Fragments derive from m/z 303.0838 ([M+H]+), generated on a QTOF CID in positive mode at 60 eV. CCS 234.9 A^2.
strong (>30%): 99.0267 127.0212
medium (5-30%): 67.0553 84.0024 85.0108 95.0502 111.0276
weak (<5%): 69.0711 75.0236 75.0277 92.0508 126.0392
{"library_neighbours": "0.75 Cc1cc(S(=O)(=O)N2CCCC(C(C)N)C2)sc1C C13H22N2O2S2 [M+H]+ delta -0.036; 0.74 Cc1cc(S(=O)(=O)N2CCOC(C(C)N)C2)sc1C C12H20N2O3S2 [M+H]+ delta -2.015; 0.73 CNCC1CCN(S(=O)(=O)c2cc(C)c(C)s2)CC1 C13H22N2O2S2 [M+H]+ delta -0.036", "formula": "C12H18N2O3S2", "name": "2-(4,5-dimethylthiophene-2-sulfonamido)cyclopentane-1-carboxamide", "smiles": "Cc1cc(S(=O)(=O)NC2CCCC2C(N)=O)sc1C"}
